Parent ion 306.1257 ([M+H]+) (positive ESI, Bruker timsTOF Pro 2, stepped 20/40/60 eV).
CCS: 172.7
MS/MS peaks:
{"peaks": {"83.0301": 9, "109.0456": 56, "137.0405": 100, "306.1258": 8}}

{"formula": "C15H16FN3O3", "name": "5-[1-(3-fluoro-2-methylbenzoyl)piperidin-4-yl]-2,3-dihydro-1,3,4-oxadiazol-2-one", "smiles": "Cc1c(F)cccc1C(=O)N1CCC(c2n[nH]c(=O)o2)CC1"}
